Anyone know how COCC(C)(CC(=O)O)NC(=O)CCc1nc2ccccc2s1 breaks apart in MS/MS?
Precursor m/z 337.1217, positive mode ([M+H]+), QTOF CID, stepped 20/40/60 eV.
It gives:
109.011  13 | 148.022  39 | 162.038  39 | 189.049  8 | 190.033  100
192.030  5 | 319.111  5 | 337.122  14
CCS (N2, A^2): 177.5
